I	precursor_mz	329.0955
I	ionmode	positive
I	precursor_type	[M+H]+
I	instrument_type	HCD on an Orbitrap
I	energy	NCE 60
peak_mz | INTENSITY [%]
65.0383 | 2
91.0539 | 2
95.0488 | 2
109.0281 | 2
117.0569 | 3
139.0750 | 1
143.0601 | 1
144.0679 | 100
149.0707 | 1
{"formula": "C17H16N2O3S", "smiles": "CCOc1ccc(S(=O)(=O)Nc2cccc3cccnc23)cc1"}
